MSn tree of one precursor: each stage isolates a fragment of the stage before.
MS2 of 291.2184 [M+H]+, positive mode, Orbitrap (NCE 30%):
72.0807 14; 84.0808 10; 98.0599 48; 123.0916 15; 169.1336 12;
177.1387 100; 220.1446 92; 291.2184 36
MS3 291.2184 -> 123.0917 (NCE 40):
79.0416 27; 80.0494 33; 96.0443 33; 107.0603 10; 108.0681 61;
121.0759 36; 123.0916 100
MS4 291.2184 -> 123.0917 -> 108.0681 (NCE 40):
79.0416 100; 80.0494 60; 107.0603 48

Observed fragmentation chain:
C16H27N4O+ -(C9H16N2O)-> C7H11N2+ -(CH3)-> C6H8N2+
Formula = C16H26N4O
Smiles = CN(C)c1ccc(C(C)(C)CNC(=O)N2CCCC2)cn1
